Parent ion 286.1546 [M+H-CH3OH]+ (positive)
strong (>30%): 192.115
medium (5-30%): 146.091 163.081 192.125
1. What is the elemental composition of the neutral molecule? C17H23N3O3
2. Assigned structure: COC1(c2nc(C3CC3)no2)CCN(C(=O)C2CC=CC2)CC1
3. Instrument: Bruker timsTOF Pro 2
4. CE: 20 eV
5. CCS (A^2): 162.8
